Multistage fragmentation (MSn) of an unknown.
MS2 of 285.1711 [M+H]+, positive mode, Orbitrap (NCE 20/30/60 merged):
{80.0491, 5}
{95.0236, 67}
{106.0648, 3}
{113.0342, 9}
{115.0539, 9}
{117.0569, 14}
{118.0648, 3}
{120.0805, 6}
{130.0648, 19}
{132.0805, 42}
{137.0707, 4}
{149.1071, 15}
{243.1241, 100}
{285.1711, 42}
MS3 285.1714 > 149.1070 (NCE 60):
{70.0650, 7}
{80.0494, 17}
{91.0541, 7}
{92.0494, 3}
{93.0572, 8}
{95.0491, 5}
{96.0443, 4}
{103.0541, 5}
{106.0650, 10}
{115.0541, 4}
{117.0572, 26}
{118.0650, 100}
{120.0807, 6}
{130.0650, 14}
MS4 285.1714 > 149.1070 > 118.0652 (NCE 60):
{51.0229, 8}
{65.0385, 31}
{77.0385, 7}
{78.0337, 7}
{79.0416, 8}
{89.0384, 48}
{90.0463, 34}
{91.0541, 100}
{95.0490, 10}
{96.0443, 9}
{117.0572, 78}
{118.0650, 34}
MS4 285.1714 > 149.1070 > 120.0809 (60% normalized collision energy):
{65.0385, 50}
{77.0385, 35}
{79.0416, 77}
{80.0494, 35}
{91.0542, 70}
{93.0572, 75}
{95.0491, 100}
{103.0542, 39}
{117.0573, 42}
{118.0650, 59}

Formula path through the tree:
C16H21N4O+ -(C7H8N2O)-> C9H13N2+ -(CH5N)-> C8H8N+
C16H21N4O+ -(C7H8N2O)-> C9H13N2+ -(CH3N)-> C8H10N+
Q: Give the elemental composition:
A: C16H20N4O
Q: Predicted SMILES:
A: CC(C)n1nccc1C(=O)N1CCCC1c1cccnc1
